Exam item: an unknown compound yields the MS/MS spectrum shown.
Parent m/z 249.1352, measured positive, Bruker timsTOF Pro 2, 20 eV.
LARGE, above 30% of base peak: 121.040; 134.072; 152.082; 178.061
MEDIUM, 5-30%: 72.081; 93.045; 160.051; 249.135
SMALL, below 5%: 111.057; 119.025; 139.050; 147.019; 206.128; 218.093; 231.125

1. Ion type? [M+H]+
2. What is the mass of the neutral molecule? 248.1273
3. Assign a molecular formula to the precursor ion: C12H17N4O2+
4. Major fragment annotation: 178.061 C8H8N3O2+; 152.082 C7H10N3O+; 134.072 C7H8N3+
5. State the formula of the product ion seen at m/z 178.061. C8H8N3O2+
6. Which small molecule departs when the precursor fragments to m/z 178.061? C4H9N
7. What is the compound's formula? C12H16N4O2
8. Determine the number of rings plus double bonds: 7
9. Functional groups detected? amide; urea; pyridine
10. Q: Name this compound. N-methyl-6-{[(2-methylprop-2-en-1-yl)carbamoyl]amino}pyridine-2-carboxamide
11. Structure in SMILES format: C=C(C)CNC(=O)Nc1cccc(C(=O)NC)n1
